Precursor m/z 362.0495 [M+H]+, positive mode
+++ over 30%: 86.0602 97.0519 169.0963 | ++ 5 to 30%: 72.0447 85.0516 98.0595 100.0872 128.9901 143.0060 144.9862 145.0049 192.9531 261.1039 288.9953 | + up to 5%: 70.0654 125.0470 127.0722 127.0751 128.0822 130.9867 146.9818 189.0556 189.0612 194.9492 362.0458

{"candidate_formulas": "C10H12FN7O3S2 (-1.3 ppm), C12H13ClFN5O3S (+2.9 ppm), C10H15ClF6NO2P (-3.0 ppm); 136 CHNOPSFCl formulas within 10 ppm", "formula": "C12H13ClFN5O3S", "precursor_ion": "C12H14ClFN5O3S+", "fragments": "288.9953 C9H7ClFN4O2S+, 192.9531 C6H3ClFO2S+, 128.9901 C6H3ClF+, 86.0602 C4H8NO+, 85.0516 C2H5N4+, 72.0447 C3H6NO+", "smiles": "C(=O)(Cn1cnc(NS(=O)(=O)c2ccc(F)cc2Cl)n1)N(C)C", "name": "2-[3-(2-chloro-4-fluorobenzenesulfonamido)-1H-1,2,4-triazol-1-yl]-N,N-dimethylacetamide", "instrument": "Bruker timsTOF Pro 2", "collision_energy": "40 eV", "ccs": "178.0"}
